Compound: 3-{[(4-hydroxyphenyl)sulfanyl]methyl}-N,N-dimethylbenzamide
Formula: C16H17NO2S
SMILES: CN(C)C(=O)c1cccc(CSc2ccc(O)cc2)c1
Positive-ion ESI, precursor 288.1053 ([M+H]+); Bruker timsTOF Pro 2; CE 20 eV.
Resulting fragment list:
118.0423 3
119.0501 51
162.0920 100
163.0998 57
243.0484 7
288.1065 80
Collision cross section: 163.0
